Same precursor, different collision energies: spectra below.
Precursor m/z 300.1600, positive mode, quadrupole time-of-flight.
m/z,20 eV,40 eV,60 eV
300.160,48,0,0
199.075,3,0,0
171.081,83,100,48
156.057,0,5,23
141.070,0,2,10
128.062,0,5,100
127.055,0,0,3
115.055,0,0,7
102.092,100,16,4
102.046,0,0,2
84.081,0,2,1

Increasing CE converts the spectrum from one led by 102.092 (C5H12NO+) to one led by 128.062 (C10H8+).
State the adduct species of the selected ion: [M+H]+
Annotated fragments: 171.081 C12H11O+; 156.057 C11H8O+; 128.062 C10H8+; 102.092 C5H12NO+
Molecular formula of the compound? C18H21NO3
Annotation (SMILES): COc1ccc2cccc(CC(=O)N3CCOCC3C)c2c1
